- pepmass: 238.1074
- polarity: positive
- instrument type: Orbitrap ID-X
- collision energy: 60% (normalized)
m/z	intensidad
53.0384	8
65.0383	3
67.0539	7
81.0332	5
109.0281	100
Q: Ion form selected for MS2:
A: [M+H]+
Q: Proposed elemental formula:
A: C12H15NO4
Q: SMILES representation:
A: Cc1ccoc1C(=O)NC1CCC(C(=O)O)C1
